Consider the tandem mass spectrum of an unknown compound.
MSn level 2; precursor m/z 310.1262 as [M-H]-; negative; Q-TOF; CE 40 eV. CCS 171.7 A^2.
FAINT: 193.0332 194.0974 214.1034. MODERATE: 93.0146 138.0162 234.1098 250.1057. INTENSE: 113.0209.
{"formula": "C16H19F2NO3", "smiles": "COC(=O)C1(NC(=O)c2ccc(F)c(F)c2)CCC(C)CC1"}
